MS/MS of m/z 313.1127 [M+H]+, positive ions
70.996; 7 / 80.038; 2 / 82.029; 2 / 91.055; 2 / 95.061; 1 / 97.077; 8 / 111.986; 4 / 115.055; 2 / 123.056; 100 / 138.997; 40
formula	C16H16N4OS
precursor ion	C16H17N4OS+
fragments	138.997 C5H3N2OS+; 123.056 C6H7N2O+; 111.986 C4H2NOS+; 97.077 C5H9N2+
diagnostic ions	91.055 = benzyl/tropylium
smiles	n1c(Cc2ccccc2)csc1NC(=O)c1cc(C)nn1C
instrument	Bruker timsTOF Pro 2
collision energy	60 eV
ccs	176.6
